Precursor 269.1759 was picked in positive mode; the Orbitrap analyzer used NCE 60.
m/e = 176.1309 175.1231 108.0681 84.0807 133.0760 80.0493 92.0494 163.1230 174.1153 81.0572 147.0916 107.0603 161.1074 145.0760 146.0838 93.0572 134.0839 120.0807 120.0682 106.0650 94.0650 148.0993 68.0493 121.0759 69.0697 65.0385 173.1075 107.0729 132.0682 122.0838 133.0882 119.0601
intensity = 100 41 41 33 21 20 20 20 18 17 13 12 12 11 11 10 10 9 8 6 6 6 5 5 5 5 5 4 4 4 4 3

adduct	[M+H]+
formula	C16H20N4
smiles	c1ccc(NCc2ccnc(N3CCCCC3)c2)nc1
name	N-{[2-(piperidin-1-yl)pyridin-4-yl]methyl}pyridin-2-amine
